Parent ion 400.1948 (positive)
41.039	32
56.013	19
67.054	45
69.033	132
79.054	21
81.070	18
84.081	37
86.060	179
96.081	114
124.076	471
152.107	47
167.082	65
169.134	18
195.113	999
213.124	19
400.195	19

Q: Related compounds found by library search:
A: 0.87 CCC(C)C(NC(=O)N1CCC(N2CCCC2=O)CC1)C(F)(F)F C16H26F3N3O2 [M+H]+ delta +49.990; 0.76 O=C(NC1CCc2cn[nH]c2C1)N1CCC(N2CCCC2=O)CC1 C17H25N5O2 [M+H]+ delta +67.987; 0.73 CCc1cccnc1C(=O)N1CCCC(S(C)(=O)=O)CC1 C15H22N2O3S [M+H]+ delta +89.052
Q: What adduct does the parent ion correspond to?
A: [M+H]+
Q: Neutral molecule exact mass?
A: 399.1882
Q: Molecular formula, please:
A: C18H24F3N5O2
Q: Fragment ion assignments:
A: 195.113 C10H15N2O2+, 124.076 C7H10NO+, 96.081 C6H10N+, 86.060 C4H8NO+, 69.033 C4H5O+
Q: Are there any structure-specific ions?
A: 84.081 = tetrahydropyridinium (piperidine type)
Q: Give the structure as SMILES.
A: O=C(Nc1cn(CC(F)(F)F)nc1C1CC1)N1CCC(N2CCCC2=O)CC1
Q: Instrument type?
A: Orbitrap ID-X, MSn scans merged into one pseudo-MS2
Q: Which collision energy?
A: merged NCE 20/30/40/60
